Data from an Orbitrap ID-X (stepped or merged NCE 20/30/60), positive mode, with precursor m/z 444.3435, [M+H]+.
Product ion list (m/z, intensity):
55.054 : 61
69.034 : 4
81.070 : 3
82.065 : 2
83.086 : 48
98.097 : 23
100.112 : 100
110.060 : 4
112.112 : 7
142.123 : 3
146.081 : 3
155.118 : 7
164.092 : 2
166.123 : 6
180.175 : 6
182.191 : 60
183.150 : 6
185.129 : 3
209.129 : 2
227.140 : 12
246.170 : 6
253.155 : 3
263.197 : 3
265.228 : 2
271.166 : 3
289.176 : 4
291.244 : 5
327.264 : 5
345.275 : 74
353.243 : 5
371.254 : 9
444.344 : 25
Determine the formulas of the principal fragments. 345.275 C18H37N2O4+, 100.112 C6H14N+, 55.054 C4H7+
What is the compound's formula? C23H45N3O5
Index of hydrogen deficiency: 3
What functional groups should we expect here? alcohol, tertiary amine, urea, piperidine
Structure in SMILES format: CC(C)(C)NC(=O)N(CCCCCCN1CC(O)C(O)C(O)C1CO)C1CCCCC1
